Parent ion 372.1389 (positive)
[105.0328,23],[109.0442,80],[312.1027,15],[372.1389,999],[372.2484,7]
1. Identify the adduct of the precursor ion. [M+H]+
2. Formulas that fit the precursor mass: C14H16F3N7O2 (-0.4 ppm), C24H18FNO2 (-1.4 ppm), C10H23FN7O3PS (+3.1 ppm), C19H21N3O3S (+3.4 ppm); 45 CHNOPSFCl formulas within 5 ppm
3. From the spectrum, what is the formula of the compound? C24H18FNO2
4. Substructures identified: ketone, benzene ring, pyridine, aryl fluoride
5. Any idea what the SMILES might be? Cc1ccc2c(c1)c(=O)c(C(=O)c1ccccc1)cn2Cc1ccccc1F
6. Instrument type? Orbitrap ID-X
7. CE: 20% (normalized)
